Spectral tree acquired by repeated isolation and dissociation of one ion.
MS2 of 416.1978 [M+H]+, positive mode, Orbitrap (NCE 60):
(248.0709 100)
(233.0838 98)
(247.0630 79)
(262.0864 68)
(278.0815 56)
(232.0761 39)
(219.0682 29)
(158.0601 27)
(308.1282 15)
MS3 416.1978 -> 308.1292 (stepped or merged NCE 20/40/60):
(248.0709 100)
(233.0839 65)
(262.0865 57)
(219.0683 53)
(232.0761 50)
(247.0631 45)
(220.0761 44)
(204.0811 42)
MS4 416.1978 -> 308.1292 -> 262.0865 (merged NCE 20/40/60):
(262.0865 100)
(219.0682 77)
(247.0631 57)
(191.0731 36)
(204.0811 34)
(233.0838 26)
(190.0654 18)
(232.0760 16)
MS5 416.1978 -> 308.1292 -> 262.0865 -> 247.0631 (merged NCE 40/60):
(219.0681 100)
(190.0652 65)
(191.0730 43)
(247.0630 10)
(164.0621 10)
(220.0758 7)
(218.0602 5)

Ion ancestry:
C25H26N3O3+ -(C6H8N2)-> C19H18NO3+ -(C2H6O)-> C17H12NO2+ -(CH3)-> C16H9NO2+
Anyone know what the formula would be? C25H25N3O3
Best-matching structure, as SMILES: CCOc1cc(C(Nc2cc(C)ccn2)c2ccc3cccnc3c2O)ccc1OC
